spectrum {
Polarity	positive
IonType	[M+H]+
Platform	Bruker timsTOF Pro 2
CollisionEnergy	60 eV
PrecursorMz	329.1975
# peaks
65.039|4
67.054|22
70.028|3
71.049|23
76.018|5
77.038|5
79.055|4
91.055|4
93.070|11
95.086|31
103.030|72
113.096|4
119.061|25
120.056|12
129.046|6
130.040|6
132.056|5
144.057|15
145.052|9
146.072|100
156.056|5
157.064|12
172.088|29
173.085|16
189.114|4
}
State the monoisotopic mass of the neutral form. 328.1899. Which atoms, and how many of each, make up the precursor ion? C18H25N4O2+. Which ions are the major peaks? 146.072 C8H8N3+, 103.030 C6H3N2+, 95.086 C7H11+. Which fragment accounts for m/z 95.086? C7H11+. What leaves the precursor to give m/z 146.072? C10H17NO2. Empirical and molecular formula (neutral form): C18H24N4O2. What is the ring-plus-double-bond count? 9. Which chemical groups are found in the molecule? amide, aniline nitrogen, nitrile, pyridine, piperazine. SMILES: CCC1OCCCC1C(=O)N1CCN(c2ccc(C#N)cn2)CC1. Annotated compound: 6-[4-(2-ethyloxane-3-carbonyl)piperazin-1-yl]pyridine-3-carbonitrile.
